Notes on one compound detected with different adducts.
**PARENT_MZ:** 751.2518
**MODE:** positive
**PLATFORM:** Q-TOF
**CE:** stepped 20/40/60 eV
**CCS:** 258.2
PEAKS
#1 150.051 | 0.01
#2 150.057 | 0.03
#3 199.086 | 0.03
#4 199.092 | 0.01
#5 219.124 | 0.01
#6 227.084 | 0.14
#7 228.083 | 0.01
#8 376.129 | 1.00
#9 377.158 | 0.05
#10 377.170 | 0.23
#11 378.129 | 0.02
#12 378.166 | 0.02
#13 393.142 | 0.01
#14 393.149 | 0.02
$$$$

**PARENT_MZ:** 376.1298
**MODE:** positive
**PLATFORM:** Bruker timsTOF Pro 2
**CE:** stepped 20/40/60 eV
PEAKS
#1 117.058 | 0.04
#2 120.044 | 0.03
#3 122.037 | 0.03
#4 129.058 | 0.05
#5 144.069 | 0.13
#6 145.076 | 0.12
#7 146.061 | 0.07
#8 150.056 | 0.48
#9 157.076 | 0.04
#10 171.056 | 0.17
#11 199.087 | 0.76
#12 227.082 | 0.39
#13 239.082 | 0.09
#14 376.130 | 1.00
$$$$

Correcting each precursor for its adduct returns 375.1223 from 751.2518 as [2M+H]+, 375.1225 from 376.1298 as [M+H]+.
1. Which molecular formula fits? C21H17N3O4
2. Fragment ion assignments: from the [M+H]+ precursor, 227.082 C13H11N2O2+, 199.087 C12H11N2O+, 171.056 C10H7N2O+, 150.056 C8H8NO2+, 144.069 C9H8N2+
3. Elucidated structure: O=C(Nc1cccc2cnccc12)C1CC(=O)N(c2ccc3c(c2)OCO3)C1
